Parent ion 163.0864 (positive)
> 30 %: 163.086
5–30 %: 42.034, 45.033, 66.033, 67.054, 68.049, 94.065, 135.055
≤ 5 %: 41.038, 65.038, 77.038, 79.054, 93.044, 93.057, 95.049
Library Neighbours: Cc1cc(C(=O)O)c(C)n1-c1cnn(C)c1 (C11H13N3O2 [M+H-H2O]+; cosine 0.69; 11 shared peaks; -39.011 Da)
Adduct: [M+H-H2O]+
Neutral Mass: 180.0899
Candidate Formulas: C9H12N2O2 (-1.1 ppm), C4H13ClN6 (+3.7 ppm)
Formula: C9H12N2O2
Fragments: 135.055 C7H7N2O+, 41.038 C3H5+
Smiles: Cn1nc(C(=O)O)c2c1CCCC2
Name: 1-METHYL-4,5,6,7-TETRAHYDRO-1H-INDAZOLE-3-CARBOXYLIC ACID
Instrument: Orbitrap ID-X
Collision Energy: merged NCE 20/45/60
